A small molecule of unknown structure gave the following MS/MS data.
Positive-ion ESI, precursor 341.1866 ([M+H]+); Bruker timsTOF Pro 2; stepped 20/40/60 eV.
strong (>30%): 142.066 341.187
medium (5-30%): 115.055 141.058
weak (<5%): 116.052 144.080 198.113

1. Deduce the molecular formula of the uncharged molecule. C20H24N2O3
2. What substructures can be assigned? carboxylic acid, tertiary amine, benzene ring, pyridine, piperidine
3. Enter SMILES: C1CC(C(=O)O)C(C2CCN(Cc3ccc4ncccc4c3)CC2)O1
